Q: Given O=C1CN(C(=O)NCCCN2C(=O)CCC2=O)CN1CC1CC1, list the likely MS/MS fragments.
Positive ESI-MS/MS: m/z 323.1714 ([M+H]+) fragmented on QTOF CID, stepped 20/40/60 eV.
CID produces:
240.0984 999 C10H14N3O4+
141.1027 841 C7H13N2O+
140.0708 829 C7H10NO2+
183.0773 593 C8H11N2O3+
84.0808 517 C5H10N+
212.1043 262 C9H14N3O3+
112.0394 142 C5H6NO2+
84.0443 133 C4H6NO+
